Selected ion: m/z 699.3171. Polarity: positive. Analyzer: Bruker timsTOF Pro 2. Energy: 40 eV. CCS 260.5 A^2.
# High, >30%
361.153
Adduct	[2M+Na]+
Neutral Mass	338.1630
Formula	C20H22N2O3
Fragments	361.153 C20H22N2NaO3+
Rdbe	11
